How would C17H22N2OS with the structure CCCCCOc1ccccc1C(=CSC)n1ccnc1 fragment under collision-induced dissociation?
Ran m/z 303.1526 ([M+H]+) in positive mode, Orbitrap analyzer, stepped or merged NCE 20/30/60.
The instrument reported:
69.044 (100, C3H5N2+), 165.037 (75, C9H9OS+), 137.042 (62, C8H9S+), 303.152 (55, C17H23N2OS+), 61.010 (22), 43.054 (15, C3H7+), 187.112 (12, C13H15O+), 41.038 (12, C3H5+)
